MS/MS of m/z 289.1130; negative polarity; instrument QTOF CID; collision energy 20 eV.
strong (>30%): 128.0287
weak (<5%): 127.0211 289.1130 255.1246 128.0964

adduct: [M-H]-
formula: C14H18N4OS
smiles: c1cccc(CC(Sc2nnc(CC)[nH]2)C(=O)NC)c1
